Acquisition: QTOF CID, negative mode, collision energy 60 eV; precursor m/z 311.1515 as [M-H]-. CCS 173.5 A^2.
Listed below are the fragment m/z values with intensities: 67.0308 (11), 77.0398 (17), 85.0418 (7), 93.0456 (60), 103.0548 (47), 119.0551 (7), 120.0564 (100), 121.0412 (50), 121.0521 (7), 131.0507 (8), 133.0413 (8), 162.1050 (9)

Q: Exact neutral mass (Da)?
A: 312.1586
Q: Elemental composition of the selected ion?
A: C17H19N4O2-
Q: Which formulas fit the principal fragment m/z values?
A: 121.0412 C6H5N2O-, 120.0564 C6H6N3-, 93.0456 C5H5N2-
Q: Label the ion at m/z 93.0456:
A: C5H5N2-
Q: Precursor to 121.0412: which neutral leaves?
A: C11H14N2O
Q: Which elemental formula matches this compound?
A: C17H20N4O2
Q: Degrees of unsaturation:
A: 10
Q: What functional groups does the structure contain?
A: amide; lactam; benzene ring; imidazole
Q: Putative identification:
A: 1-[3-(1H-imidazol-4-yl)propanoyl]-7-phenyl-1,4-diazepan-5-one
Q: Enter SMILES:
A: C1(=O)CC(c2ccccc2)N(C(=O)CCc2c[nH]cn2)CCN1
